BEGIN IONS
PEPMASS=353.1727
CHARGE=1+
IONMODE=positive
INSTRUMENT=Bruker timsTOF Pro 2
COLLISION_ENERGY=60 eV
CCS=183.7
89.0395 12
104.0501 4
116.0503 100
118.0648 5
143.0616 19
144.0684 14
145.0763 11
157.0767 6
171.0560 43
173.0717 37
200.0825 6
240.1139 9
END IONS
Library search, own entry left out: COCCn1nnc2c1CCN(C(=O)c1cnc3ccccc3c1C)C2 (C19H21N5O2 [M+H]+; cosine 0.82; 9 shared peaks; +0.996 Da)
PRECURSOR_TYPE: [M+H]+
Based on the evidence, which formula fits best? C18H20N6O2
Major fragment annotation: 173.0717 C10H9N2O+; 171.0560 C10H7N2O+; 143.0616 C9H7N2+
double_bond_equivalents: 12
Substance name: 4-[(3S,4S)-4-methoxy-1-(1-phenyl-1H-imidazole-5-carbonyl)pyrrolidin-3-yl]-1-methyl-1H-1,2,3-triazole
Suggested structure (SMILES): C(=O)(c1cncn1-c1ccccc1)N1CC(OC)C(c2cn(C)nn2)C1
